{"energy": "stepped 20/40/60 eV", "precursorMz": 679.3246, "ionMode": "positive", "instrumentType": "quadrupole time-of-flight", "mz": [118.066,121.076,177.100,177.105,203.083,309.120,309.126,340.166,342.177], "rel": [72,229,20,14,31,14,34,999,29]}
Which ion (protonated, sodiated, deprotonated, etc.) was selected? [2M+H]+. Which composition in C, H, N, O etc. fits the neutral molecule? C19H21N3O3. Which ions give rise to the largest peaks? 340.166 C19H22N3O3+, 121.076 C7H9N2+, 118.066 C8H8N+. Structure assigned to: N-(3-ethoxyphenyl)-1-methyl-5-oxo-2-(pyridin-3-yl)pyrrolidine-3-carboxamide. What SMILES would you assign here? CCOc1cccc(NC(=O)C2CC(=O)N(C)C2c2cccnc2)c1.
